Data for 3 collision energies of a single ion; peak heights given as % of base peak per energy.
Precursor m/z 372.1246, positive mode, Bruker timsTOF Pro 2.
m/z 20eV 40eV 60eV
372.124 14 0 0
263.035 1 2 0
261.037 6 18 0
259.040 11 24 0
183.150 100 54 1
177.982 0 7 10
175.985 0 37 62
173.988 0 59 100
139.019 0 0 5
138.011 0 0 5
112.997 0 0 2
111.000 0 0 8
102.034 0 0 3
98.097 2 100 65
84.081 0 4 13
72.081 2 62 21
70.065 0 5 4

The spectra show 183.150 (C10H19N2O+) as the strongest signal at low energy, with 173.988 (C7H6Cl2N+) taking its place at high energy.
- Which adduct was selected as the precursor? [M+H]+
- what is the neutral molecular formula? C17H23Cl2N3O2
- Assigned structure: CCN(CC(=O)Nc1cc(Cl)ccc1Cl)CC(=O)N1CCCCC1
- Record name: N-(2,5-dichlorophenyl)-2-{ethyl[2-oxo-2-(piperidin-1-yl)ethyl]amino}acetamide
